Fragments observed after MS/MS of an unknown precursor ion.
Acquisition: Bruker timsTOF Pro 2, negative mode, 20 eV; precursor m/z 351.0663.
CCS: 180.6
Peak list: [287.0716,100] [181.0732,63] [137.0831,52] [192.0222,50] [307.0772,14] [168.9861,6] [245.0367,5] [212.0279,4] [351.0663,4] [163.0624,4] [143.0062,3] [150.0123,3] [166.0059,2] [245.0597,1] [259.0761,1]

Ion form [M-H]-; neutral M computed as 351.0663 + 1.0073 = 352.0736.
formula_candidates=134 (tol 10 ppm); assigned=C15H14ClFN4O3; error=-0.8 ppm; rdbe=10
Interpretation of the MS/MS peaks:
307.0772 C14H13ClFN4O-, loss of carbon dioxide (CO2)
212.0279 C10H8ClFNO-, loss of C5H5N3O2
192.0222 C10H7ClNO-, loss of C5H6FN3O2
181.0732 C7H9N4O2-, loss of C8H4ClFO
168.9861 C8H3ClFO-, loss of C7H10N4O2
163.0624 C7H7N4O-, loss of C8H6ClFO2
137.0831 C6H9N4-, loss of C9H4ClFO3
Substructure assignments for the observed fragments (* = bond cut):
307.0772 *C1Cn2c(C)nnc2CN1C(=O)Cc1c(F)cccc1Cl
181.0732 *N1Cc2nnc(C)n2CC1C(=O)O
168.9861 *C(=O)Cc1c(F)cccc1Cl
137.0831 *C1Cn2c(C)nnc2CN1*
Hit: 7-[2-(2-chloro-6-fluorophenyl)acetyl]-3-methyl-5H,6H,7H,8H-[1,2,4]triazolo[4,3-a]pyrazine-6-carboxylic acid, C15H14ClFN4O3, Cc1nnc2n1CC(C(=O)O)N(C(=O)Cc1c(F)cccc1Cl)C2
